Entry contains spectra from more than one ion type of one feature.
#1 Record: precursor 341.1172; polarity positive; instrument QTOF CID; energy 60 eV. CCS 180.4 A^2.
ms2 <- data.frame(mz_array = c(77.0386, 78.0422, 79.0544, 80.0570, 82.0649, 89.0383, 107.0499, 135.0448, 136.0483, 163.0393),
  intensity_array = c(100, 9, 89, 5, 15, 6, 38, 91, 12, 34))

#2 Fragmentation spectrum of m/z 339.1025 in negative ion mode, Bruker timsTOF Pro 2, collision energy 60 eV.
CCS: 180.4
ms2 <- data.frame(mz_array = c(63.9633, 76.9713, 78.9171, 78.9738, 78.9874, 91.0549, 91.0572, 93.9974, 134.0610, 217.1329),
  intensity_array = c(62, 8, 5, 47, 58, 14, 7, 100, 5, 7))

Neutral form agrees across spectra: 340.1099 from 341.1172 as [M+H]+, 340.1098 from 339.1025 as [M-H]-.
Question: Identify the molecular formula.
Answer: C15H20N2O5S
Question: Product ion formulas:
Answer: from the [M-H]- precursor, 93.9974 CH4NO2S-, 91.0549 C7H7-, 78.9874 CH3O2S-, 78.9738 HNO2S-, 63.9633 O2S-
Question: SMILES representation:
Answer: N(CC1CCN(S(C)(=O)=O)C1)C(=O)c1cc(C)cc(C(=O)O)c1
Question: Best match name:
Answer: 3-{[(1-methanesulfonylpyrrolidin-3-yl)methyl]carbamoyl}-5-methylbenzoic acid
